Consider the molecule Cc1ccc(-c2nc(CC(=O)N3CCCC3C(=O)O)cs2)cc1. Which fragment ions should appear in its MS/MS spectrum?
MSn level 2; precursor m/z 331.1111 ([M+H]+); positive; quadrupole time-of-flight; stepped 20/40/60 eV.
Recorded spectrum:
70.0661(0.07)  116.0713(0.10)  118.0659(0.25)  188.0535(1.00)  216.0484(0.33)  234.0588(0.46)  285.1060(0.15)  331.1117(0.86)
